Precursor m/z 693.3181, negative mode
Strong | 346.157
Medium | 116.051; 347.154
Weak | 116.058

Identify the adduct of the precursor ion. [2M-H]-. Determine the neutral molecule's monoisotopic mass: 347.1634. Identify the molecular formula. C21H21N3O2. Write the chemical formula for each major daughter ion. 346.157 C21H20N3O2-, 116.051 C8H6N-. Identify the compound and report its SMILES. c1cccc2[nH]cc(C(=O)NCc3ccc(C(=O)N4CCCC4)cc3)c12. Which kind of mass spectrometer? Bruker timsTOF Pro 2. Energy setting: 60 eV. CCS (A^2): 261.7.
